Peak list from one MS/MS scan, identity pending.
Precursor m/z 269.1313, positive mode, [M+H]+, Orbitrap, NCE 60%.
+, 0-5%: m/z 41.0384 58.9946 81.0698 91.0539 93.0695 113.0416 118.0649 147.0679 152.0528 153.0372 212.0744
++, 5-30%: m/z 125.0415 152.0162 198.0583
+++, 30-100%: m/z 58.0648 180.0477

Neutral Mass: 268.1245
Fragments: 198.0583 C9H12NO2S+, 180.0477 C9H10NOS+, 58.0648 C3H8N+
Formula: C13H20N2O2S
Rdbe: 5
Groups: ester, methoxy, secondary amine, aniline nitrogen, thiophene
Smiles: O=C(OC)c1c(N)sc2c1CC(C)(C)NC2(C)C
